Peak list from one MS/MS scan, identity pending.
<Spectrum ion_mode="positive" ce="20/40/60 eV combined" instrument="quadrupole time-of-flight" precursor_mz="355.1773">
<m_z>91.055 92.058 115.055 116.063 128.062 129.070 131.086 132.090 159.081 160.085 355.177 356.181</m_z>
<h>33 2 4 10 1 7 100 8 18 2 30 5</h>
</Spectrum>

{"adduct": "[M+H]+", "formula": "C19H22N4O3", "smiles": "Cc1ccccc1C1(C(=O)N2CC3COCC3(c3nnc(N)o3)C2)CC1"}
